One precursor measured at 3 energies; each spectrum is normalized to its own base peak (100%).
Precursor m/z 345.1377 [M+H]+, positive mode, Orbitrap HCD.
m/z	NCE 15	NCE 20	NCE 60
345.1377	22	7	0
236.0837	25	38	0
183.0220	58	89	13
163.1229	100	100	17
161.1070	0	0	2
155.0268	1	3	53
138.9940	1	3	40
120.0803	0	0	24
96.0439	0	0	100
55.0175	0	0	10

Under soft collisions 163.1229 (C10H15N2+) leads; under hard collisions 96.0439 (C5H6NO+) leads.
Fragments: 236.0837 C11H14N3OS+; 183.0220 C7H7N2O2S+; 163.1229 C10H15N2+; 155.0268 C6H7N2OS+; 120.0803 C8H10N+; 96.0439 C5H6NO+
Formula: C17H20N4O2S
Smiles: Cc1cc(=O)nc(SCC(=O)N2CCN(c3ccccc3)CC2)[nH]1
